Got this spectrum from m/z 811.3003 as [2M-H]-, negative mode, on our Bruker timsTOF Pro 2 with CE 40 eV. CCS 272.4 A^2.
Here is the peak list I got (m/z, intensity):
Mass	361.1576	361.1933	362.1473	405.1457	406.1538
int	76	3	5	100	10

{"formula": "C23H22N2O5"}
